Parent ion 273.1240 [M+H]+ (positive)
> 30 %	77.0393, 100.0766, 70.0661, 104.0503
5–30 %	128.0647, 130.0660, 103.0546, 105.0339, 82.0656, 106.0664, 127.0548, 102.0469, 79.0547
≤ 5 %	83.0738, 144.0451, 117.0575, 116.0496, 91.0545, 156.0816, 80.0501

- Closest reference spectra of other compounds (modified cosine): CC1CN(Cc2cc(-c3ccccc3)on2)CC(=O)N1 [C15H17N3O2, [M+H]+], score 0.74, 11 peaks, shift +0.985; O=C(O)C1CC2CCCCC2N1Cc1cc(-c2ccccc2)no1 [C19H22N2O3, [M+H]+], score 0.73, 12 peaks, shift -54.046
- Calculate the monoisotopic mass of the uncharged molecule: 272.1161
- Which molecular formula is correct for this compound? C15H16N2O3
- Translate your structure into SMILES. O=C(O)C1CCCN1Cc1cc(-c2ccccc2)no1
- Instrument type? Bruker timsTOF Pro 2
- CE: 60 eV
- Collision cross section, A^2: 167.5
